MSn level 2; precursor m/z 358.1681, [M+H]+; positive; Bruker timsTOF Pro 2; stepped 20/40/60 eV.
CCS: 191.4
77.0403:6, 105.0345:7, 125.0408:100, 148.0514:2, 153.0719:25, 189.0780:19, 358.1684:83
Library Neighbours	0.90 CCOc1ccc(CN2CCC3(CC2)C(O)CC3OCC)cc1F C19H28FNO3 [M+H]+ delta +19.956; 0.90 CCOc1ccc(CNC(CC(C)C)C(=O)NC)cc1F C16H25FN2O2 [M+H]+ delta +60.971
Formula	C18H20FN5O2
Fragments	153.0719 C9H10FO+; 125.0408 C7H6FO+
Groups	amide, benzene ring, pyrazole, aryl fluoride
Smiles	CCOc1ccc(CNC(=O)c2cn(C)nc2-c2cnn(C)c2)cc1F
Name	N-[(4-ethoxy-3-fluorophenyl)methyl]-1,1'-dimethyl-1H,1'H-[3,4'-bipyrazole]-4-carboxamide
